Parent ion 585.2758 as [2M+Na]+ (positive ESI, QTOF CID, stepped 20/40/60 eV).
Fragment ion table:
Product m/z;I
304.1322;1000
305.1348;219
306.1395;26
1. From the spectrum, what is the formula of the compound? C15H20FNO3
2. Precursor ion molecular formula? C30H40F2N2NaO6+
3. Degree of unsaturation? 6
